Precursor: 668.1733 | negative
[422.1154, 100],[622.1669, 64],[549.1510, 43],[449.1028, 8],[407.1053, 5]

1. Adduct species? [M+HCOO]-
2. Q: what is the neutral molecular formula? C29H27F2N7O5S
3. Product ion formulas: 622.1669 C29H26F2N7O5S-
4. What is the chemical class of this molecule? N-phenylureas
5. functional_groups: methoxy; tertiary amine; urea; benzene ring; thiophene; pyrimidine; aryl fluoride
6. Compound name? Relugolix
7. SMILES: CONC(=O)Nc1ccc(-c2sc3c(c2CN(C)C)c(=O)n(-c2ccc(OC)nn2)c(=O)n3Cc2c(F)cccc2F)cc1
8. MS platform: Orbitrap ID-X
9. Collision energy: 20% (normalized)
